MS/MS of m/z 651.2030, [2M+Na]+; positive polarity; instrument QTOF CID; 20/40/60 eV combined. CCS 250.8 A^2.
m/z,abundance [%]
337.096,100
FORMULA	C17H15FN2O3
PRECURSOR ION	C34H30F2N4NaO6+
